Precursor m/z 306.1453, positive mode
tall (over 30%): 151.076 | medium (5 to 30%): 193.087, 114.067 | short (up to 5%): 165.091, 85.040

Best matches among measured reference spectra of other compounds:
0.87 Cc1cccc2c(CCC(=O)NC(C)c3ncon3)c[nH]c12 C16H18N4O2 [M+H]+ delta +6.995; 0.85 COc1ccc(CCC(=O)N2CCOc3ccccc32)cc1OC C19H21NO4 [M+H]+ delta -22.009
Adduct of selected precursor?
[M+H]+
Candidate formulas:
C15H19N3O4 (+1.5 ppm), C12H20FN3O5 (-2.2 ppm), C15H19F4NO (-7.4 ppm); 26 CHNOPSFCl formulas within 10 ppm
Assigned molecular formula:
C15H19N3O4
Enter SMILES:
COc1ccc(CCC(=O)NCc2nc(C)no2)cc1OC
MS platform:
Bruker timsTOF Pro 2
Which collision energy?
20 eV
CCS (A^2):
162.6
